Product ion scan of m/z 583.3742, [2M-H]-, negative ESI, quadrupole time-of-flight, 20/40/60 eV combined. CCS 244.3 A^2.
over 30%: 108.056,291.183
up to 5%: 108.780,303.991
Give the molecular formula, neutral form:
C15H24N4O2
What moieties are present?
urea
What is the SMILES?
Cc1nnccc1NC(=O)NCCC1CCC(C)(C)CO1
